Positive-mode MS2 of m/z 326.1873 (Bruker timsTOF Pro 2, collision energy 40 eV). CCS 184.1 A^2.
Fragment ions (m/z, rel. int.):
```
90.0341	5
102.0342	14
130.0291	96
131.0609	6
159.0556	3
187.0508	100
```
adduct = [M+H]+
formula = C19H23N3O2
name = N-[(1R,2S)-2-cyclohexylcyclopropyl]-2-(3-methyl-1,2,4-oxadiazol-5-yl)benzamide
smiles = Cc1noc(-c2ccccc2C(=O)NC2CC2C2CCCCC2)n1
